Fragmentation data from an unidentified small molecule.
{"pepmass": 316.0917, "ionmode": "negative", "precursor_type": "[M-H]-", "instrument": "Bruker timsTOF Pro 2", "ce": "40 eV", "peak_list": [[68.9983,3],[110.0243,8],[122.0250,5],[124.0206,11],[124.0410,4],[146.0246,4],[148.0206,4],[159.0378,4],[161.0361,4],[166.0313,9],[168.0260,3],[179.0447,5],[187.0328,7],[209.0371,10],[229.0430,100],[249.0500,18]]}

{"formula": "C13H14F3N3O3", "rdbe": "7", "groups": "amide; lactam; trifluoromethyl", "smiles": "O=C(NC1CCN(CC(F)(F)F)C1=O)c1conc1C1CC1", "name": "3-cyclopropyl-N-[2-oxo-1-(2,2,2-trifluoroethyl)pyrrolidin-3-yl]-1,2-oxazole-4-carboxamide"}
